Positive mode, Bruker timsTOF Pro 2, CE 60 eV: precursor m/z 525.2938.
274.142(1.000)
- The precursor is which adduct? [2M+Na]+
- Top-ranked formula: C14H21NO3
- Formula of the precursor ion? C28H42N2NaO6+
